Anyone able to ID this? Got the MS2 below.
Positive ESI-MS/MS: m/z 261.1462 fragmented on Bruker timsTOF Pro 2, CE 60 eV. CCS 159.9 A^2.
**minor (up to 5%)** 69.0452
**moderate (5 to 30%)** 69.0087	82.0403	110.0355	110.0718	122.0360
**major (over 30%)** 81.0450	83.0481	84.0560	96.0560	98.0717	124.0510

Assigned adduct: [M+H]+. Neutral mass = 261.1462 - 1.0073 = 260.1389 Da.
14 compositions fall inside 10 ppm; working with C12H16N6O (+1.4 ppm; RDBE 8).
So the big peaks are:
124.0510 C5H6N3O+, loss of C7H11N3
98.0717 C4H8N3+, loss of C8H9N3O
96.0560 C4H6N3+, loss of C8H11N3O
84.0560 C3H6N3+, loss of C9H11N3O
81.0450 C4H5N2+, loss of C8H12N4O
Structural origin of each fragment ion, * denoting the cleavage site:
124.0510 *C(=O)Nc1ccn(C)n1
98.0717 *Nc1ccn(C)n1
96.0560 *Nc1ccn(C)n1
81.0450 *c1ccn(C)n1
ID: n1(CC2CC2)nccc1NC(=O)Nc1ccn(C)n1  FORMULA: C12H16N6O
